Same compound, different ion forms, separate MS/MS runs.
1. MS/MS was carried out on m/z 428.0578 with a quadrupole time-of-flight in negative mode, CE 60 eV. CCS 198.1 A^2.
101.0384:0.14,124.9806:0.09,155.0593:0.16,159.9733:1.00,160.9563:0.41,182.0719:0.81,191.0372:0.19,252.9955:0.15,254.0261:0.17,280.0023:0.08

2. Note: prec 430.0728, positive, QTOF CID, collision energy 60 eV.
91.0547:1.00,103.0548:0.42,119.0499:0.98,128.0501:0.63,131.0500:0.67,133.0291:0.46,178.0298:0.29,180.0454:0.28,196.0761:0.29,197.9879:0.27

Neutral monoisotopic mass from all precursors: 429.0651 from 428.0578 as [M-H]-, 429.0655 from 430.0728 as [M+H]+.
Formula	C21H17Cl2N3O3
Fragments	from the [M+H]+ precursor, 133.0291 C8H5O2+; 131.0500 C9H7O+; 128.0501 C9H6N+; 119.0499 C8H7O+; 91.0547 C7H7+
Smiles	Cc1nn(-c2ccc(Cl)c(Cl)c2)c(NC(=O)C2Cc3ccccc3C(=O)O2)c1C
